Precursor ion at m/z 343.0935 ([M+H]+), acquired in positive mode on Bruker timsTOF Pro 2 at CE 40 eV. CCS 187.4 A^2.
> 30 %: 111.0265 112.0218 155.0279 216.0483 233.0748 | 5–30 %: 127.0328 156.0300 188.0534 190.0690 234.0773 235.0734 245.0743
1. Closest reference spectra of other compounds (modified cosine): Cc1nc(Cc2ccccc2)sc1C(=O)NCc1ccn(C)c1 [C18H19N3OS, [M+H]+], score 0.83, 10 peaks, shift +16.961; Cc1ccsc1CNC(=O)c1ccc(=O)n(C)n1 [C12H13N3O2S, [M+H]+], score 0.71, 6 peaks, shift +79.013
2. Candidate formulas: C18H18N2OS2 (+0.5 ppm), C15H19FN2O2S2 (-2.8 ppm), C12H14F4N2O5 (+6.8 ppm), C9H17Cl2FN8O (-7.1 ppm), C14H24ClFO2S2 (-8.2 ppm); 102 CHNOPSFCl formulas within 10 ppm
3. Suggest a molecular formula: C18H18N2OS2
4. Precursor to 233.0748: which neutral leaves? C6H6S
5. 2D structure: Cc1ccsc1CNC(=O)c1sc(Cc2ccccc2)nc1C
